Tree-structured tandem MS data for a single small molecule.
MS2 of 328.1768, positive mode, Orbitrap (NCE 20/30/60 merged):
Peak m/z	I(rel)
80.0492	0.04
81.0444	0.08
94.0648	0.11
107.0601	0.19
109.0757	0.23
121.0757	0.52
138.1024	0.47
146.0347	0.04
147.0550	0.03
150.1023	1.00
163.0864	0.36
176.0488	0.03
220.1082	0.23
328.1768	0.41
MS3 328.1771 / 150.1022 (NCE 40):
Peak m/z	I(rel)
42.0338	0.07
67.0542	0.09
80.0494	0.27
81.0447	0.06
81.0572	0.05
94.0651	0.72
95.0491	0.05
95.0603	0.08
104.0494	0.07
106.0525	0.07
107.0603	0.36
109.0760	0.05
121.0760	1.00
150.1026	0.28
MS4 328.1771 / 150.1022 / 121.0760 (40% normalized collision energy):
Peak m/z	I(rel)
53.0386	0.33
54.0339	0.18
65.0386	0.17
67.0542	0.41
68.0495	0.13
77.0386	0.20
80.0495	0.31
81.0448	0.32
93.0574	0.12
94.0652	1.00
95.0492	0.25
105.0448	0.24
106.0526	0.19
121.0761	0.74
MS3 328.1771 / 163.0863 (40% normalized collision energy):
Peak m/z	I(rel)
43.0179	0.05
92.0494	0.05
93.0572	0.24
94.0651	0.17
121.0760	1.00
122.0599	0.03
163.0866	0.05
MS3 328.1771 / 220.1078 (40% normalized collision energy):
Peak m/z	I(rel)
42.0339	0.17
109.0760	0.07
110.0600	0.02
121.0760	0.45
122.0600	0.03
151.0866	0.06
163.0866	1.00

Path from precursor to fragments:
C17H22N5O2+, minus C9H10N2O2 gives C8H12N3+, minus CH3N gives C7H9N2+
C17H22N5O2+, minus C8H11N3O gives C9H11N2O+
C17H22N5O2+, minus C6H8N2 gives C11H14N3O2+
adduct	[M+H]+
formula	C17H21N5O2
smiles	CC(=O)Nc1cccc(NC(=O)CN2Cc3cn[nH]c3C(C)C2)c1
